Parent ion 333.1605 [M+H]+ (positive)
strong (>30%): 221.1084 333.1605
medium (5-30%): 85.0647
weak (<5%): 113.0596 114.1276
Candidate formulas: C10H25FN4O5S (+0.8 ppm), C18H21FN2O3 (-1.2 ppm), C12H22FN6O2P (+1.9 ppm), C11H26F2N4OS2 (+4.9 ppm); 26 CHNOPSFCl formulas within 5 ppm. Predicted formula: C18H21FN2O3. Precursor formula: C18H22FN2O3+. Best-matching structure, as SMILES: O=C(C1CCCOC1)N1CCC(c2noc3cc(F)ccc23)CC1. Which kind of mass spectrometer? Orbitrap ID-X. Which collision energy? 20% (normalized).
